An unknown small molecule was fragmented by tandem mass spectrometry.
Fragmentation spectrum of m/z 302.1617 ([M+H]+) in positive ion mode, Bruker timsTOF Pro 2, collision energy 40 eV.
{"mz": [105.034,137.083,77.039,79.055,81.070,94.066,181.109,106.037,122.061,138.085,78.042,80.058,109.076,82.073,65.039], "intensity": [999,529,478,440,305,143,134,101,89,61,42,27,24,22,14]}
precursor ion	C15H20N5O2+
formula	C15H19N5O2
groups	amide; alcohol; benzene ring
smiles	O=C(NC1(c2nnn(CCO)n2)CCCC1)c1ccccc1
